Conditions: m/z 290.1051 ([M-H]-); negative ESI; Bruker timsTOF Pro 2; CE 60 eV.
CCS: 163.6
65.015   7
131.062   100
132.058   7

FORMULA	C16H13N5O
FRAGMENTS	132.058 C7H6N3-, 131.062 C8H7N2-
GROUPS	amide; nitrile; benzene ring; pyrazole; pyrimidine
SMILES	Cc1ccn2ncc(C(=O)Nc3cc(C#N)ccc3C)c2n1
NAME	N-(5-cyano-2-methylphenyl)-5-methylpyrazolo[1,5-a]pyrimidine-3-carboxamide
